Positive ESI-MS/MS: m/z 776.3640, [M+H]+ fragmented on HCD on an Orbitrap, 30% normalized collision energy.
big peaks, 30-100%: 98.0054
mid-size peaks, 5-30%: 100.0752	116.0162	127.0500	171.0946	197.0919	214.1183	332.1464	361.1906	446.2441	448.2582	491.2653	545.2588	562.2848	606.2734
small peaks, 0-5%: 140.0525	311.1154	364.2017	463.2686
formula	C40H53N7O5S2
smiles	CC(C)c1nc(CN(C)C(=O)NC(CCN2CCOCC2)C(=O)NC(CCC(Cc2ccccc2)NC(=O)OCc2cncs2)Cc2ccccc2)cs1
name	Cobicistat
